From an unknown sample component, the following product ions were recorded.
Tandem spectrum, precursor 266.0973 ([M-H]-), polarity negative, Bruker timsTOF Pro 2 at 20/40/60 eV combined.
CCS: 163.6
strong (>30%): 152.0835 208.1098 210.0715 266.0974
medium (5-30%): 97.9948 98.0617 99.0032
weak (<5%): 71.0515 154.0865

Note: [M-H]- assumed; M = 266.0973 + 1.0073 = 267.1046 Da.
A 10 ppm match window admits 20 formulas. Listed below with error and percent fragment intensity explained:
C12H17N3O2S +1.6 ppm, 100%
C9H18FN3O3S -2.7 ppm, 100%
C10H19FNO4P +3.8 ppm, 100%
Result: C12H17N3O2S (+1.6 ppm, RDBE 6). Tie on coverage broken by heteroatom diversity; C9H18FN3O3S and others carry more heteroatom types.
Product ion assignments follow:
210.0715 C9H12N3OS-, loss of C3H4O
99.0032 C3H3N2S-, loss of C9H13NO2
98.0617 C5H8NO-, loss of C7H8N2OS
97.9948 C3H2N2S-, loss of C9H14NO2
Substructures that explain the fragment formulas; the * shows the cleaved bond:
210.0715 *N1CCCC(C(=O)Nc2nccs2)C1
99.0032 *Nc1nccs1
97.9948 *Nc1nccs1
The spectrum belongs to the C12H17N3O2S compound CCC(=O)N1CCCC(C(=O)Nc2nccs2)C1.
